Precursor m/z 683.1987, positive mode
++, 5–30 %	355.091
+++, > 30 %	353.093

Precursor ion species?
[2M+Na]+
What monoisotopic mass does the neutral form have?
330.1038
State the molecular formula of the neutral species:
C17H18N2O3S
Assigned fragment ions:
353.093 C17H18N2NaO3S+
Which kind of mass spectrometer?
Bruker timsTOF Pro 2
Energy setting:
20/40/60 eV combined
CCS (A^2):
261.1
